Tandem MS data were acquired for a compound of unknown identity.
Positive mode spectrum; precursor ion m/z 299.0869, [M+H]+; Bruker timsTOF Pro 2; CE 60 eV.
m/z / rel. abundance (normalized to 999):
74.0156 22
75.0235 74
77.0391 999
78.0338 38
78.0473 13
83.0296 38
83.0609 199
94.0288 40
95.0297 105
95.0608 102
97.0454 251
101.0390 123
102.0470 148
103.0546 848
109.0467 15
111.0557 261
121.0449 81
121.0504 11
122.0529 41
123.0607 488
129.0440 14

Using [M+H]+, the arithmetic 299.0869 - 1.0073 gives 298.0796 Da for M.
Accurate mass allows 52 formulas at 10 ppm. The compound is C13H15FN2O3S (+3.0 ppm, 7 rings plus double bonds).
With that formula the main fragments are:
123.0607 C8H8F+, loss of C5H8N2O3S
111.0557 C5H7N2O+, loss of C8H9FO2S
103.0546 C8H7+, loss of C5H9FN2O3S
101.0390 C8H5+, loss of C5H11FN2O3S
95.0608 C5H7N2+, loss of C8H9FO3S
83.0609 C4H7N2+, loss of C9H9FO3S
77.0391 C6H5+, loss of C7H11FN2O3S; phenyl
Fragment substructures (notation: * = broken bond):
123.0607 *c1cc(C)c(F)c(C)c1
111.0557 *NCCc1cnoc1
103.0546 *c1cc(C)c(*)c(C)c1
101.0390 *c1cc(C)c(*)c(C)c1
Compound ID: 4-fluoro-3,5-dimethyl-N-[2-(1,2-oxazol-4-yl)ethyl]benzene-1-sulfonamide; molecular formula C13H15FN2O3S; SMILES Cc1cc(S(=O)(=O)NCCc2cnoc2)cc(C)c1F
